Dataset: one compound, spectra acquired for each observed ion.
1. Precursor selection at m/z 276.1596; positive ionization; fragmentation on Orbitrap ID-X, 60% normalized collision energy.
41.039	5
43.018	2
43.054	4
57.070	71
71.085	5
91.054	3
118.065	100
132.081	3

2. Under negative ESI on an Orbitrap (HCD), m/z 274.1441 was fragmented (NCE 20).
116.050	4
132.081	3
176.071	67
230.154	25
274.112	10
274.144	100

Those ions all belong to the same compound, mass 275.1523 from 276.1596 as [M+H]+; 275.1514 from 274.1441 as [M-H]-.
Which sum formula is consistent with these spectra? C16H21NO3
Key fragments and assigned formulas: from the [M-H]- precursor, 230.154 C15H20NO-; 176.071 C10H10NO2-; 132.081 C9H10N-; 116.050 C8H6N-
Deduced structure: O=C(O)CC1CN(C(=O)CC(C)(C)C)c2ccccc21
